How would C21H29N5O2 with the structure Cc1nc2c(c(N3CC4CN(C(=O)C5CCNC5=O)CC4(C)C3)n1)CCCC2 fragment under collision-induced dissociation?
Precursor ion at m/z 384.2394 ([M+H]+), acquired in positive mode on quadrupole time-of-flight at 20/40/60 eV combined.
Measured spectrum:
149.1082:10[C9H13N2+] 164.1192:3[C9H14N3+] 176.1193:6[C10H14N3+] 228.1506:3[C14H18N3+] 230.1662:3[C14H20N3+] 273.2089:71[C16H25N4+] 384.2417:100[C21H30N5O2+]
CCS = 187.5
